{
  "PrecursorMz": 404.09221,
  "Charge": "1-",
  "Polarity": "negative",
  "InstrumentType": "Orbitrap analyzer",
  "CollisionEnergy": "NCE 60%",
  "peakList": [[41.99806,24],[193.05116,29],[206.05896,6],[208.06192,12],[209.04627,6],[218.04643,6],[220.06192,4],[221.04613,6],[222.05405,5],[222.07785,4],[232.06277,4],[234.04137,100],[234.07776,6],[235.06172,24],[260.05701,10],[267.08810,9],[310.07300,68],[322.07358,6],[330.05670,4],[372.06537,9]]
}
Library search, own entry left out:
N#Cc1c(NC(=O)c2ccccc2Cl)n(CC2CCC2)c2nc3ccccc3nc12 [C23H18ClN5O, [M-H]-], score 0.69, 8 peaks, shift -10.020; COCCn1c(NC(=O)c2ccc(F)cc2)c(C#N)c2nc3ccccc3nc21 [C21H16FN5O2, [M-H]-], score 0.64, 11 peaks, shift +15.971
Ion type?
[M-H]-
Neutral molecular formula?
C21H16ClN5O2
Structure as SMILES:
COCCn1c(NC(=O)c2ccccc2Cl)c(C#N)c2nc3ccccc3nc21
Q: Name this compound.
2-chloro-N-[3-cyano-1-(2-methoxyethyl)-1H-pyrrolo[2,3-b]quinoxalin-2-yl]benzamide
